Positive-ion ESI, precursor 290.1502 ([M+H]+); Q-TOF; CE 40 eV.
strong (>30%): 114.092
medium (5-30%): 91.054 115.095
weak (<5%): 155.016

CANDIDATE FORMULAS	C7H21ClFN7O2 (0.0 ppm), C15H19N3O3 (+1.0 ppm), C11H23F3NO2P (+3.7 ppm), C9H20N7O2P (+4.5 ppm); 19 CHNOPSFCl formulas within 10 ppm
FORMULA	C15H19N3O3
PRECURSOR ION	C15H20N3O3+
FRAGMENTS	114.092 C6H12NO+, 91.054 C7H7+
SMILES	COc1cccc(-c2noc(CN3CCOCC3C)n2)c1
NAME	4-{[3-(3-methoxyphenyl)-1,2,4-oxadiazol-5-yl]methyl}-3-methylmorpholine
